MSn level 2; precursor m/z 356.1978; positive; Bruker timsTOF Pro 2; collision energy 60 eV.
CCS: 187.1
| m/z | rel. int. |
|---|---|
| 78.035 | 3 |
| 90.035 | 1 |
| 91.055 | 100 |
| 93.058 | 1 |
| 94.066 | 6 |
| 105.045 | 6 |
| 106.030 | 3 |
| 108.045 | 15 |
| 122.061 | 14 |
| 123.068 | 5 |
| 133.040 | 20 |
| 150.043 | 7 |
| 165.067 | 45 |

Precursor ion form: [M+H]+
Give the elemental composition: C20H25N3O3
What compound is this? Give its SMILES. COc1ccc(CNC(=O)N(Cc2ccccc2)CC2CCCO2)cn1
